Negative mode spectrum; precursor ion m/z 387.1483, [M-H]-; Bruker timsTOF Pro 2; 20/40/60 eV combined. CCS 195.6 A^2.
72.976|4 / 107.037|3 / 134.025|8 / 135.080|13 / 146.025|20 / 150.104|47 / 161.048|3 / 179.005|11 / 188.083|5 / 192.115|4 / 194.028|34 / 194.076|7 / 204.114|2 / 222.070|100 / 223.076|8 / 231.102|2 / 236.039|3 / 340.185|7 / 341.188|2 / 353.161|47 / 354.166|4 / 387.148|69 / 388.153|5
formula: C19H24N4O3S
precursor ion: C19H23N4O3S-
fragments: 222.070 C10H12N3OS-; 194.028 C9H8NO2S-; 150.104 C8H12N3-; 146.025 C8H4NO2-; 134.025 C7H4NO2-
smiles: COc1ccc(NC(=O)CSCC(=O)Nc2c3c(nn2C)CCCC3)cc1
name: 2-({[(4-methoxyphenyl)carbamoyl]methyl}sulfanyl)-N-(2-methyl-4,5,6,7-tetrahydro-2H-indazol-3-yl)acetamide
